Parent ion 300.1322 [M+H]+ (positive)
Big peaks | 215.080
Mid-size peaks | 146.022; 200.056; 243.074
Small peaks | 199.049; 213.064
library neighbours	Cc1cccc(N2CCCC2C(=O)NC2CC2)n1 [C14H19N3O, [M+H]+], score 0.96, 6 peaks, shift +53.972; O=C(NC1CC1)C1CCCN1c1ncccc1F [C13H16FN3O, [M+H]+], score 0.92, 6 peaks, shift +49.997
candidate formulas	C14H16F3N3O (+1.3 ppm), C12H13N9O (+2.1 ppm), C11H18ClN7O (-4.1 ppm), C11H23ClFN3OS (+5.0 ppm), C9H19F2N5O2S (+7.3 ppm); 30 CHNOPSFCl formulas within 10 ppm
formula	C14H16F3N3O
precursor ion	C14H17F3N3O+
groups	amide, pyridine, pyrrolidine, trifluoromethyl
name	N-cyclopropyl-1-[5-(trifluoromethyl)pyridin-2-yl]pyrrolidine-2-carboxamide
smiles	O=C(NC1CC1)C1CCCN1c1ccc(C(F)(F)F)cn1
instrument	Bruker timsTOF Pro 2
collision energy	stepped 20/40/60 eV
ccs	166.5
